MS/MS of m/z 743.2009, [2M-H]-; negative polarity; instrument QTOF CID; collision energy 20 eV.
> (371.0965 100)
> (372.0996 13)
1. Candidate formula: C15H15F3N4O4
2. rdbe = 9
